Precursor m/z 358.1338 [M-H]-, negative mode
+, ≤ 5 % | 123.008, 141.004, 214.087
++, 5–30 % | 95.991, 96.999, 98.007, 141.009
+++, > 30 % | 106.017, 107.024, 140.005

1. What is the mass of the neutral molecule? 359.1416
2. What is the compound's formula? C17H21N5O2S
3. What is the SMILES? CCc1ncc2c(n1)CN(C(C)C(=O)Nc1sccc1C(N)=O)CC2
4. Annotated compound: 2-(2-{2-ethyl-5H,6H,7H,8H-pyrido[3,4-d]pyrimidin-7-yl}propanamido)thiophene-3-carboxamide
5. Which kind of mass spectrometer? Bruker timsTOF Pro 2
6. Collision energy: 60 eV
7. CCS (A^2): 266.0
